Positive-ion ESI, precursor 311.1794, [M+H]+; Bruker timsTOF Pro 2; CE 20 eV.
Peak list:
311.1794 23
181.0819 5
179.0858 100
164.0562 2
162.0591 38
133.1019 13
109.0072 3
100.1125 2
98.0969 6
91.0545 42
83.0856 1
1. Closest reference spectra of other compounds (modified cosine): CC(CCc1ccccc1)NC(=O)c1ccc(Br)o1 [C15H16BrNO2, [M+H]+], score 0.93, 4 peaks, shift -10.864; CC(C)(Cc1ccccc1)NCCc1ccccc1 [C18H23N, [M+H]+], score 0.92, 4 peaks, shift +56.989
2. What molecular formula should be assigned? C16H26N2O2S
3. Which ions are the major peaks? 162.0591 C6H12NO2S+, 133.1019 C10H13+, 91.0545 C7H7+
4. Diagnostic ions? 91.0545 = benzyl/tropylium
5. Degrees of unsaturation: 5
6. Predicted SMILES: CC1CCCN(S(=O)(=O)NC(C)CCc2ccccc2)C1
7. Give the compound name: 3-methyl-N-(4-phenylbutan-2-yl)piperidine-1-sulfonamide
